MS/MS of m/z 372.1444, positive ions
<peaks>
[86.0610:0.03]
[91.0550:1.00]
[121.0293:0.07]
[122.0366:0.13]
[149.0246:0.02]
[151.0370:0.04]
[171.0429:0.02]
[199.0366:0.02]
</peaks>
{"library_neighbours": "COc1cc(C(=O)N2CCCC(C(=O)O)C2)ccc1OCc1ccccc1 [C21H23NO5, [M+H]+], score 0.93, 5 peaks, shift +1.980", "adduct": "[M+H]+", "formula": "C20H21NO6", "fragments": "151.0370 C8H7O3+, 122.0366 C7H6O2+, 121.0293 C7H5O2+, 91.0550 C7H7+", "diagnostic_ions": "91.0550 = benzyl/tropylium", "rdbe": "11", "smiles": "COc1cc(C(=O)N2CCOC(C(=O)O)C2)ccc1OCc1ccccc1", "instrument": "Bruker timsTOF Pro 2", "collision_energy": "60 eV", "ccs": "190.9"}
